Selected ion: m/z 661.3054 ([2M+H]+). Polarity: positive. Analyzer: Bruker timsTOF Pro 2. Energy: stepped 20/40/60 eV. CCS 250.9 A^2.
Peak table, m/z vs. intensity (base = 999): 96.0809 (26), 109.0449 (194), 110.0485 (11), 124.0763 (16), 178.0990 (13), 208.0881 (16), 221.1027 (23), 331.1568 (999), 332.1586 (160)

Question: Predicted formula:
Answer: C17H19FN4O2
Question: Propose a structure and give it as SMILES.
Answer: C12CCC1(c1nc(CC(=O)NCc3ccccc3F)no1)CNC2
